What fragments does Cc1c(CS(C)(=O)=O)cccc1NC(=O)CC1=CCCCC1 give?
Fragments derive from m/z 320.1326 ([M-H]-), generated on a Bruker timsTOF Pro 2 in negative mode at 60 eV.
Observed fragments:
strong (>30%): 63.9625 [O2S-] 78.9861 [CH3O2S-] 146.0615 [C9H8NO-]
medium (5-30%): 132.0434 145.0547 [C9H7NO-]
CCS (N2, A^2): 191.2
